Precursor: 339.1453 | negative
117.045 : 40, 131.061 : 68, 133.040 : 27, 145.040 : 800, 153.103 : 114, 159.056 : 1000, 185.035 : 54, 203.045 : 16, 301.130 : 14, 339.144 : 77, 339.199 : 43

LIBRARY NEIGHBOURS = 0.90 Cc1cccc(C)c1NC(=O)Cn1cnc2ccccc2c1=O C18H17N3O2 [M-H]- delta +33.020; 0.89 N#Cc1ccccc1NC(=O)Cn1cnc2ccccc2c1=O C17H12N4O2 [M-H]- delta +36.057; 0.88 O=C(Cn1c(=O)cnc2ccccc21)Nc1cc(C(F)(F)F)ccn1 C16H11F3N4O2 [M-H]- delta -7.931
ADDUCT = [M-H]-
NEUTRAL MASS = 340.1535
FORMULA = C18H20N4O3
RDBE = 11
SMILES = O=C(NC1CC1)C1CCCN1C(=O)Cn1c(=O)cnc2ccccc21
INSTRUMENT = Orbitrap ID-X
COLLISION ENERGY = NCE 20%
